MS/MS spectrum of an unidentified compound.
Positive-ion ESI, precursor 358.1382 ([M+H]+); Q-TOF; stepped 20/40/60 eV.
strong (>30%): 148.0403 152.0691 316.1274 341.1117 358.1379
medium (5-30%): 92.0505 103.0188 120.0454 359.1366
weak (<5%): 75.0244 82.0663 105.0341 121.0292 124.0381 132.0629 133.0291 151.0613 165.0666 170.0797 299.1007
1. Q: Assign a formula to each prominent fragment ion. 341.1117 C16H16F3N2O3+, 316.1274 C14H17F3N3O2+, 152.0691 C6H9F3N+
2. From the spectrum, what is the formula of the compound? C16H18F3N3O3
3. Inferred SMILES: CC(=O)N1CC(NC(=O)c2cccc(C(N)=O)c2)CCC1C(F)(F)F
